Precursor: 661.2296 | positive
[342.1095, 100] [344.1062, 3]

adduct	[2M+Na]+
formula	C15H18ClN5O
instrument	Bruker timsTOF Pro 2
collision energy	60 eV
ccs	265.5
